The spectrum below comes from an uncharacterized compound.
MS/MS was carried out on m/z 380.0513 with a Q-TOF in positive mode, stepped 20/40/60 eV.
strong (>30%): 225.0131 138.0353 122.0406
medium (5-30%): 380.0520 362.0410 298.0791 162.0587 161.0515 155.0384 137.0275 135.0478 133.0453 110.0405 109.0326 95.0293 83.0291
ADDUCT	[M+H]+
FORMULA	C16H11F2N3O4S
SMILES	O=C(O)c1cc(F)ccc1NS(=O)(=O)c1cnn(-c2ccccc2F)c1
